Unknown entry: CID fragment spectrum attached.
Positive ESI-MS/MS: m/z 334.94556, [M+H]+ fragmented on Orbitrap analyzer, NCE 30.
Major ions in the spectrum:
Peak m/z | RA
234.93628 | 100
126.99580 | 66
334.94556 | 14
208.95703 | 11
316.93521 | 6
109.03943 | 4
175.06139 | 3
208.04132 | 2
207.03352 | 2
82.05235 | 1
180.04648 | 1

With [M+H]+ as the ion type, we get M = 334.94556 - 1.0073 = 333.9383.
The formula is C8H7IN4OS (-0.7 ppm, RDBE 7).
Assign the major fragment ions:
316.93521 C8H6IN4S+, loss of water (H2O)
234.93628 C5H4IN2O+, loss of C3H4N2S
208.95703 C4H6IN2+, loss of C4H2N2OS
126.99580 C4H3N2OS+, loss of C4H5IN2
109.03943 C5H5N2O+, loss of C3H3IN2S
Substructures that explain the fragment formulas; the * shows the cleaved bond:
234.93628 *C(=O)c1c(I)cnn1C
208.95703 *c1c(I)cnn1C
126.99580 *C(=O)Nc1nccs1
109.03943 *C(=O)c1c(*)cnn1C
The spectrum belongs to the C8H7IN4OS compound Cn1ncc(I)c1C(=O)Nc1nccs1.
